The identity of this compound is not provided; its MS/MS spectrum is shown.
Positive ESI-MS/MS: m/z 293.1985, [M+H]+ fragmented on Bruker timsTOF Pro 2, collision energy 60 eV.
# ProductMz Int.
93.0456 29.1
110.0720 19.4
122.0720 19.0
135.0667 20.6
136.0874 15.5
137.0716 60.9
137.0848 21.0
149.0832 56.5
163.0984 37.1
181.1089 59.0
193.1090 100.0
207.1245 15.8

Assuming [M+H]+, what neutral mass results? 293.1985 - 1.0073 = 292.1912 Da.
The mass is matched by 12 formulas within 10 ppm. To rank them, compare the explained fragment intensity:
C15H24N4O2 +4.4 ppm, 100%
C10H25ClN8 +7.4 ppm, 53%
C14H28O6 +9.0 ppm, 51%
C15H32OS2 +6.0 ppm, 38%
C8H21FN10O +9.7 ppm, 34%
Formula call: C15H24N4O2 | +4.4 ppm | RDBE 6
The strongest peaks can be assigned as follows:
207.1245 C10H15N4O+, loss of C5H10O
193.1090 C9H13N4O+, loss of C6H12O
181.1089 C8H13N4O+, loss of C7H12O
163.0984 C8H11N4+, loss of C7H14O2
149.0832 C7H9N4+, loss of C8H16O2
136.0874 C7H10N3+, loss of C8H15NO2
135.0667 C6H7N4+, loss of C9H18O2
122.0720 C6H8N3+, loss of C9H17NO2
110.0720 C5H8N3+, loss of C10H17NO2
Possible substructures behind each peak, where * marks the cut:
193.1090 *CN(*)c1cc(N2CCOCC2)ncn1
181.1089 *N(*)c1cc(N2CCOCC2)ncn1
The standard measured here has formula C15H24N4O2 and structure CC1C(CO)CCCN1c1cc(N2CCOCC2)ncn1.
Spatial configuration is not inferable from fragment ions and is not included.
